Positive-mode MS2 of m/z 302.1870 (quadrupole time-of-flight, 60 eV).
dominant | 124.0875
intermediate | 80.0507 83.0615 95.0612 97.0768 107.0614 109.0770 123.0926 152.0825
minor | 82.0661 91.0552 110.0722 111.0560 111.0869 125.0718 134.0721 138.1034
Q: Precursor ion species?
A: [M+H]+
Q: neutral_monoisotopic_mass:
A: 301.1790
Q: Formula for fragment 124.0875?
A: C6H10N3+
Q: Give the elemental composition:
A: C17H23N3O2
Q: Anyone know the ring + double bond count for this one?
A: 8
Q: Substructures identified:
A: amide, benzene ring, pyrazole
Q: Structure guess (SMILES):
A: Cc1cc(C)c(OCC(=O)Nc2c(C)c(C)nn2C)c(C)c1
